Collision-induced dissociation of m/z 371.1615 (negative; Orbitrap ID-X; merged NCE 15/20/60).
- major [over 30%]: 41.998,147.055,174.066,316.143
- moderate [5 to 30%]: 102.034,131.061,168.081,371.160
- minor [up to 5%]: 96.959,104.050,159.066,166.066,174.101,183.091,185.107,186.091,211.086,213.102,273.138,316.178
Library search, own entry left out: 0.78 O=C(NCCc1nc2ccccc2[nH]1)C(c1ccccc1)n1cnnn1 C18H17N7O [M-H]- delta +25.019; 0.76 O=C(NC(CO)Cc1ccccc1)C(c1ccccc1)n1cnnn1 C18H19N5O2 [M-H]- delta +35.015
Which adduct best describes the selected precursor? [M-H]-
What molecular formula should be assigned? C21H20N6O
Functional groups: amide; benzene ring; indole
Structure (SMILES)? O=C(NC1CCCc2c1[nH]c1ccccc21)C(c1ccccc1)n1cnnn1
